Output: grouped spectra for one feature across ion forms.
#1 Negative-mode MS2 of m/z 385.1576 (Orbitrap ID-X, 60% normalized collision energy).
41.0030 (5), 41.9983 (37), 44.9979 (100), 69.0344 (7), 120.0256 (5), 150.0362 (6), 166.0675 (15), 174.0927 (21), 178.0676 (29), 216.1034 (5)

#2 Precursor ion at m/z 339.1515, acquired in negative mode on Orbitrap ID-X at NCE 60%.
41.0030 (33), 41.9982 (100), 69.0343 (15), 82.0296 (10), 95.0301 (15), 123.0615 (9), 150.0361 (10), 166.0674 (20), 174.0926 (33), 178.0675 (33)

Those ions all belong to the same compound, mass 340.1594 from 385.1576 as [M+HCOO]-; 340.1588 from 339.1515 as [M-H]-.
Candidate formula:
C20H21FN2O2
Annotated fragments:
from the [M+HCOO]- precursor, 178.0676 C10H9FNO-, 174.0927 C11H12NO-, 166.0675 C9H9FNO-, 69.0344 C4H5O-, 41.9983 CNO-
Proposed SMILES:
Cc1ccc(CN2CC(C(=O)CNc3ccc(F)cc3)CC2=O)cc1
